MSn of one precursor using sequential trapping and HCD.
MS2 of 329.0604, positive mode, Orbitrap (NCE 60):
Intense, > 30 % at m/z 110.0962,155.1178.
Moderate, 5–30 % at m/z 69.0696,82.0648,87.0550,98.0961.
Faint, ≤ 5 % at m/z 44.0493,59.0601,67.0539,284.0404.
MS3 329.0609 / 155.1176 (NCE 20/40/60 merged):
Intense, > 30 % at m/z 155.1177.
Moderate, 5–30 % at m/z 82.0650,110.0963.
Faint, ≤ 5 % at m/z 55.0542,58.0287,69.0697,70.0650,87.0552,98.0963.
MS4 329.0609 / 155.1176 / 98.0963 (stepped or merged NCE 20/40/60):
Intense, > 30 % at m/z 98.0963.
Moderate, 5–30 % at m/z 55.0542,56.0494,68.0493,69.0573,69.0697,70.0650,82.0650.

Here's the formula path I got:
C12H18BrN4O2+, minus C4H3BrN2O gives C8H15N2O+, minus C2H3NO gives C6H12N+
Ionized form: [M+H]+
Write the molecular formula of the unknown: C12H17BrN4O2
Identify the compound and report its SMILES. c1(Br)cnc(OCC2CCN(CC(N)=O)CC2)nc1
